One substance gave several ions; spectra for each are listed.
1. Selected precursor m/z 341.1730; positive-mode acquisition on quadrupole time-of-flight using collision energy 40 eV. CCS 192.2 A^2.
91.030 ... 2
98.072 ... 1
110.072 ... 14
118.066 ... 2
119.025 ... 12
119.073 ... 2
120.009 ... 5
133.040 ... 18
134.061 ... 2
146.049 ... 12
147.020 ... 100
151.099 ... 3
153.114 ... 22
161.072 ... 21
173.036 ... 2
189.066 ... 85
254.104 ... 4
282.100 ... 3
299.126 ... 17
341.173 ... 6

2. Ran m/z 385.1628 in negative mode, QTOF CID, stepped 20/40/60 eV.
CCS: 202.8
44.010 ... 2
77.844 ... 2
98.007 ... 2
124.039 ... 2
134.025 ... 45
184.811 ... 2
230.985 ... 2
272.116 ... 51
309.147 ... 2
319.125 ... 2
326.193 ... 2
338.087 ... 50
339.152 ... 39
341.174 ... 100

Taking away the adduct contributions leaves 340.1657 from 341.1730 as [M+H]+; 340.1646 from 385.1628 as [M+HCOO]-.
- Anyone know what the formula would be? C17H20N6O2
- Exercise: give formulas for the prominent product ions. from the [M+HCOO]- precursor, 341.174 C17H21N6O2-
- Compound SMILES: c1(CCC)noc2ncc(C(=O)N3CCn4c(CC)nnc4C3)cc12
- Which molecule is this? 5-{3-ethyl-5H,6H,7H,8H-[1,2,4]triazolo[4,3-a]pyrazine-7-carbonyl}-3-propyl-[1,2]oxazolo[5,4-b]pyridine
